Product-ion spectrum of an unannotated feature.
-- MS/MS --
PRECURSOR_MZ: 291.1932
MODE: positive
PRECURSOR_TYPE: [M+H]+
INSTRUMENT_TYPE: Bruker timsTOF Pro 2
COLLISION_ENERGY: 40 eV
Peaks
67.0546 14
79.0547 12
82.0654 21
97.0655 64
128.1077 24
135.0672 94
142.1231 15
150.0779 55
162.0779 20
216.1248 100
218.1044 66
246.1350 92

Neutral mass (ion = [M+H]+): 291.1932 - 1.0073 = 290.1859 Da.
Formula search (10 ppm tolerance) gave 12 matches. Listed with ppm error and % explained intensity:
C14H22N6O +1.4 ppm, 100%
C12H27N4O2P -4.3 ppm, 84%
C13H27ClN4O -4.9 ppm, 82%
C13H26N2O5 +6.0 ppm, 82%
Fragment-based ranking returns C14H22N6O; error = +1.4 ppm, RDBE = 7.
Diagnostic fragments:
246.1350 C12H16N5O+, loss of dimethylamine or ethylamine (C2H7N)
218.1044 C10H12N5O+, loss of C4H11N
216.1248 C11H14N5+, loss of C3H9NO
135.0672 C6H7N4+, loss of C8H16N2O
97.0655 C6H9O+, loss of C8H14N6
Putative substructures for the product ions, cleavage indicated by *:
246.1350 *C1(CNc2ccc3nnc(C)n3n2)CCOCC1
135.0672 *c1ccc2nnc(C)n2n1
97.0655 *CC1(*)CCOCC1
Structure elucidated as Cc1nnc2ccc(NCC3(N(C)C)CCOCC3)nn12; its formula is C14H22N6O.
